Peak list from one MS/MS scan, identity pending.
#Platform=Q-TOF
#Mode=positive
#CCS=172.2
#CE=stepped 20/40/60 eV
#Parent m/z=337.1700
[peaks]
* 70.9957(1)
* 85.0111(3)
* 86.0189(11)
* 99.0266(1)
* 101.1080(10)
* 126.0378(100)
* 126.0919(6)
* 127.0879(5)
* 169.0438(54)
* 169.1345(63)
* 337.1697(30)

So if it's [M+H]+, the molecule itself is 337.1700 - 1.0073 = 336.1627 Da.
Note: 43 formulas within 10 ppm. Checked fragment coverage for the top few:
C13H25FN4O3S -1.2 ppm, 98%
C16H24N4O2S +2.2 ppm, 98%
C14H29N2O3PS -2.8 ppm, 98%
Tied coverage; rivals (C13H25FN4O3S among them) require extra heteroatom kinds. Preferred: C16H24N4O2S, +2.2 ppm, RDBE 7.
Assigned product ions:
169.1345 C9H17N2O+, loss of C7H8N2OS
169.0438 C7H9N2OS+, loss of C9H16N2O
127.0879 C6H11N2O+, loss of C10H14N2OS
126.0919 C7H12NO+, loss of C9H13N3OS
126.0378 C6H8NS+, loss of C10H17N3O2
101.1080 C5H13N2+, loss of C11H12N2O2S
Record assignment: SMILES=Cc1nc(CNC(=O)N2CCCN(C(=O)C3CC3)CC2)sc1C; formula=C16H24N4O2S
